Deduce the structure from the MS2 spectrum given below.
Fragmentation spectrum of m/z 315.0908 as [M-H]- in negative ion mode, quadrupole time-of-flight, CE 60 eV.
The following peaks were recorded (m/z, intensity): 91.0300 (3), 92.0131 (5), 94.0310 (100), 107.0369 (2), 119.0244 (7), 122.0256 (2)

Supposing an [M-H]- ion, M works out to 315.0908 + 1.0073 = 316.0981 Da.
61 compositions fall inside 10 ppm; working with C17H17ClN2O2 (+0.7 ppm; RDBE 10).
Can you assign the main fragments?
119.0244 C6H3N2O-, loss of C11H13ClO
94.0310 C5H4NO-, loss of C12H12ClNO
92.0131 C5H2NO-, loss of C12H14ClNO
Substructures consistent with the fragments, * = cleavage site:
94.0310 *c1cccnc1O
92.0131 *c1cccnc1O
Annotation: O=C(c1cccnc1O)N1CCCC1Cc1ccccc1Cl, C17H17ClN2O2
